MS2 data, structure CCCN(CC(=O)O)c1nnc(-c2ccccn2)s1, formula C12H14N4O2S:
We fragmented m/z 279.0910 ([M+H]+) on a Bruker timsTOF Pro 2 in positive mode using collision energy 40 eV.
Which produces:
78.034   0.148 <C5H4N+>
104.038   0.078
105.045   0.163
122.006   0.031
123.014   0.033
132.056   0.030
133.064   0.059
136.022   0.059
162.013   0.291 <C7H4N3S+>
191.039   1.000 <C8H7N4S+>
193.036   0.059
205.054   0.026 <C9H9N4S+>
